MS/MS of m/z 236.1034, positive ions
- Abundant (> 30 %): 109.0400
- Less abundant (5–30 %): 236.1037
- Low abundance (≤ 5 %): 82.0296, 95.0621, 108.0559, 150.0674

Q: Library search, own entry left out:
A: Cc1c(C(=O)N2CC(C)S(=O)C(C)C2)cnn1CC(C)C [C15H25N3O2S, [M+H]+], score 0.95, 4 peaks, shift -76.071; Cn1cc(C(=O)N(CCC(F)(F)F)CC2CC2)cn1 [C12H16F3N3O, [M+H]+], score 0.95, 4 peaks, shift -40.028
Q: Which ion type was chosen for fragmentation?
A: [M+H-CH3OH]+
Q: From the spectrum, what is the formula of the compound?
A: C12H17N3O4
Q: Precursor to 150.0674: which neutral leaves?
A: C4H6O2
Q: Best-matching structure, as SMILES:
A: COCC1(C(=O)O)CCCN1C(=O)c1cnn(C)c1
Q: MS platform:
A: Bruker timsTOF Pro 2
Q: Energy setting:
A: 40 eV
Q: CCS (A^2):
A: 147.8
